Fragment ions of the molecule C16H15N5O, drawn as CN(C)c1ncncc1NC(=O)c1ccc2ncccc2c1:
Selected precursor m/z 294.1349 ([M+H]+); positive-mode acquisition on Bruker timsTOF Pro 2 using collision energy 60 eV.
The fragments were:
tall:
128.0500 [C9H6N+]
medium:
167.0605 156.0456 [C10H6NO+] 123.0671 [C5H7N4+] 109.0640 101.0390 96.0560 [C4H6N3+] 82.0531 77.0390 [C6H5+] 69.0452
short:
165.0778 [C7H9N4O+] 155.0603 [C10H7N2+] 140.0501 [C10H6N+] 137.0829 [C6H9N4+] 102.0341 95.0480 95.0245 94.0404 [C4H4N3+] 75.0233 68.0372
